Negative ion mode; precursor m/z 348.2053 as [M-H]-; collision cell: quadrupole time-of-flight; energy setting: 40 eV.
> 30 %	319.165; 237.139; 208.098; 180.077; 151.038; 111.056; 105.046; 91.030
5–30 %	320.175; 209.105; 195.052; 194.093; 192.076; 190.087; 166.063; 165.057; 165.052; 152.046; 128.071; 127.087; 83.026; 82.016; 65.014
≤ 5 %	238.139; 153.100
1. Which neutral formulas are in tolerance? C17H27N5O3 (+3.4 ppm), C17H35NO2S2 (+4.7 ppm), C11H28N9O2P (+6.4 ppm), C17H30ClF2N3 (+8.4 ppm); 18 CHNOPSFCl formulas within 10 ppm
2. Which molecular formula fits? C17H27N5O3
3. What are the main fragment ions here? 320.175 C15H22N5O3-; 319.165 C15H21N5O3-; 111.056 C5H7N2O-; 105.046 C6H5N2-; 91.030 C5H3N2-
4. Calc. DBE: 7
5. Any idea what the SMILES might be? CCOc1cc(C(=O)N2CCN(C(=O)C3CCCN3C)CC2C)n[nH]1
